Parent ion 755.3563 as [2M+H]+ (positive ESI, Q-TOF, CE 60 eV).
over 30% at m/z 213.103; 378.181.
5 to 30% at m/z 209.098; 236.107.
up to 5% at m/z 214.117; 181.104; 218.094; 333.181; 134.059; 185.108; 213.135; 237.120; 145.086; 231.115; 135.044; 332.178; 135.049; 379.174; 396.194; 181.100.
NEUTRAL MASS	377.1739
FORMULA	C22H23N3O3
FRAGMENTS	378.181 C22H24N3O3+, 236.107 C16H14NO+, 213.103 C13H13N2O+
GROUPS	carboxylic acid, amide, benzene ring, pyrazole
SMILES	c1(C)cc(C)nn1Cc1cccc(C(=O)NC(Cc2ccccc2)C(=O)O)c1
NAME	2-({3-[(3,5-dimethyl-1H-pyrazol-1-yl)methyl]phenyl}formamido)-3-phenylpropanoic acid
